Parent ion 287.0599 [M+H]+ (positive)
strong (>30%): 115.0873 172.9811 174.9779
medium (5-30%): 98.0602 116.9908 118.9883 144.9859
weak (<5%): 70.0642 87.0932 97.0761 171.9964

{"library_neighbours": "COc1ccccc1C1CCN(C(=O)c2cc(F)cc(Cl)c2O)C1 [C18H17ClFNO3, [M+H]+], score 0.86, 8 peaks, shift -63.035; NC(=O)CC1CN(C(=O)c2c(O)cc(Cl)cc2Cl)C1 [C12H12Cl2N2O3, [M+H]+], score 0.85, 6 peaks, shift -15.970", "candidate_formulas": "C13H7F5N2 (-1.1 ppm), C12H12ClFN2O3 (+2.0 ppm), C10H17ClFO4P (-3.8 ppm), C15H11ClN2O2 (+6.0 ppm), C10H12Cl2N6 (+9.0 ppm); 47 CHNOPSFCl formulas within 10 ppm", "formula": "C12H12ClFN2O3", "groups": "amide, lactam, phenol, benzene ring, aryl fluoride, aryl chloride", "smiles": "Fc1cc(Cl)c(O)c(C(=O)NC2CCN(C)C2=O)c1", "instrument": "Bruker timsTOF Pro 2", "collision_energy": "40 eV", "ccs": "156.9"}
